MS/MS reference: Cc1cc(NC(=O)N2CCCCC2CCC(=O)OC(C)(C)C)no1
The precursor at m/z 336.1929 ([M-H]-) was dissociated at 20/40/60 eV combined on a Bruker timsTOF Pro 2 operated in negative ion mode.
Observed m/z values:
  m/z (Th)        int Annotation
    96.033       0.08   C4H4N2O-
    97.041       0.08   C4H5N2O-
   110.098       0.03    C7H12N-
   136.076       0.07   C8H10NO-
   138.092       0.43   C8H12NO-
   156.103       0.51  C8H14NO2-
   262.120       0.03 C13H16N3O3-
   336.193       1.00 C17H26N3O4-
CCS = 186.3
